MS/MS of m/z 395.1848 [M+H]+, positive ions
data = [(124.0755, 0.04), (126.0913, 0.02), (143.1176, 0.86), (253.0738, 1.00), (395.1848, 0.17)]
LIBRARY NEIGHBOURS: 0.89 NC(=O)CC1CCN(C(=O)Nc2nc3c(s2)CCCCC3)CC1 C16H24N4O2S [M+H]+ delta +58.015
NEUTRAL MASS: 394.1772
CANDIDATE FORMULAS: C19H27ClN4O3 (+0.9 ppm), C14H30ClF3N4OS (-1.4 ppm), C14H28Cl2N8O (+3.1 ppm), C17H31FN2O3S2 (+3.8 ppm), C18H31ClO7 (+4.3 ppm); 53 CHNOPSFCl formulas within 5 ppm
FORMULA: C19H27ClN4O3
SMILES: COc1ccc(Cl)cc1N1CCC(NC(=O)N2CCC(CC(N)=O)CC2)C1
NAME: 4-(carbamoylmethyl)-N-[1-(5-chloro-2-methoxyphenyl)pyrrolidin-3-yl]piperidine-1-carboxamide
INSTRUMENT: Orbitrap ID-X
COLLISION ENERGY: NCE 20%
